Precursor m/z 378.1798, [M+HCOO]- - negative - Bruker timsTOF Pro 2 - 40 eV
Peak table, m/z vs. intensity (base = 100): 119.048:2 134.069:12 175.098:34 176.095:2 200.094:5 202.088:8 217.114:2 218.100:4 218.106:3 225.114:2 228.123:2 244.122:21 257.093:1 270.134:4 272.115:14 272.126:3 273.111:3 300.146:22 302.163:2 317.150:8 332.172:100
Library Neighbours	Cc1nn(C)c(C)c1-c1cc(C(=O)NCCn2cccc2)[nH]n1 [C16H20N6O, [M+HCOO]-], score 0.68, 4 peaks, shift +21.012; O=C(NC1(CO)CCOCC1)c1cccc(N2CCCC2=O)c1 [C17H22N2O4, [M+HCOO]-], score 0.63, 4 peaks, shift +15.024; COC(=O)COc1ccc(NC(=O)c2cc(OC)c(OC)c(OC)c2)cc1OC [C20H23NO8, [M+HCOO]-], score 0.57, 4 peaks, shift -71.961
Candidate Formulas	C14H28N3O4P (-0.4 ppm), C13H24FN5O4 (+1.1 ppm), C16H23N5O3 (+4.5 ppm), C11H21F2N9O (-6.3 ppm); 25 CHNOPSFCl formulas within 10 ppm
Formula	C16H23N5O3
Fragments	332.172 C16H22N5O3-; 300.146 C15H18N5O2-; 272.115 C13H14N5O2-; 244.122 C12H14N5O-; 175.098 C9H11N4-
Smiles	COC1CCOCC1NC(=O)c1cc(-c2c(C)nn(C)c2C)n[nH]1
